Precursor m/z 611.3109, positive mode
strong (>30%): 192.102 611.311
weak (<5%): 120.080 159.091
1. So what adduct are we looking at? [M+H]+
2. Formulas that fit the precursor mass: C37H42N2O6 (-1.1 ppm), C29H50Cl2F2N4OS (-2.3 ppm), C33H52ClO4PS (+3.9 ppm), C25H48F2O14 (+4.0 ppm), C32H48ClFN2O4S (+4.7 ppm); 244 CHNOPSFCl formulas within 5 ppm
3. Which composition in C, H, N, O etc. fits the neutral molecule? C37H42N2O6
4. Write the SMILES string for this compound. COc1ccc(CC2c3cc(Oc4cc(CC5c6cc(O)c(OC)cc6CCN5C)ccc4O)c(OC)cc3CCN2C)cc1
5. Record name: Isoliensinine
6. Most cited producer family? Nelumbonaceae
7. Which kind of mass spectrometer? Orbitrap ID-X
8. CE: NCE 20
